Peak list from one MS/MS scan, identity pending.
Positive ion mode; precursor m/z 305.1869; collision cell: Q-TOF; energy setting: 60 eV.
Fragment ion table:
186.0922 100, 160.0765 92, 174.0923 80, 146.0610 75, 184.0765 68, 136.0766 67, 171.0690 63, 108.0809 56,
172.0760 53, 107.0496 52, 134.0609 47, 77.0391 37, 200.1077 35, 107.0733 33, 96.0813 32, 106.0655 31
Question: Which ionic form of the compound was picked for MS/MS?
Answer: [M+H]+
Question: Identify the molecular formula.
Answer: C17H24N2O3
Question: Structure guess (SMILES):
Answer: COC(CN1CCC(c2nc3cccc(C)c3o2)CC1)OC
Question: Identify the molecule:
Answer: 2-[1-(2,2-dimethoxyethyl)piperidin-4-yl]-7-methyl-1,3-benzoxazole
